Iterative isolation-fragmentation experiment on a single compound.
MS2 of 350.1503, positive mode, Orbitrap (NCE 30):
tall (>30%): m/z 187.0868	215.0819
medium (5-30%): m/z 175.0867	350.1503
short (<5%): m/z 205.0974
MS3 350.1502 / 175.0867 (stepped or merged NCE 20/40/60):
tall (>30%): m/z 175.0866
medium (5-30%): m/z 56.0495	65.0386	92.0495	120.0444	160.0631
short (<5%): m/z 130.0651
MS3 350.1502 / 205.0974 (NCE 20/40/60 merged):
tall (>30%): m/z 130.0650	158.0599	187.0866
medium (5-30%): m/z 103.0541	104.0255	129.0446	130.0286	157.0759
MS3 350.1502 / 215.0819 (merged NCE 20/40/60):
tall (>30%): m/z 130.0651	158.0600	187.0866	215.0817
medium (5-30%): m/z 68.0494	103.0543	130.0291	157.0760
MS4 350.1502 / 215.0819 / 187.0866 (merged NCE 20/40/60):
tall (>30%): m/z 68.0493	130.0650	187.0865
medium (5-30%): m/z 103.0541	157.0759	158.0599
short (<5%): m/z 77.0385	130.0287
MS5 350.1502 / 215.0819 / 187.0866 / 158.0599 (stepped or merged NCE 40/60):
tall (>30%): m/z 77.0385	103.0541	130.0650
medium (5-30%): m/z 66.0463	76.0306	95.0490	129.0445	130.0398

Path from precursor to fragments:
C20H20N3O3+, minus C10H9NO2 gives C10H11N2O+
C20H20N3O3+, minus C8H9NO gives C12H11N2O2+, minus CO gives C11H11N2O+, minus CH3N gives C10H8NO+
Adduct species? [M+H]+
Candidate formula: C20H19N3O3
What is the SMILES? c1cccc2c(OCC(=O)Nc3cccc(C(C)=O)c3)nc(CC)nc12
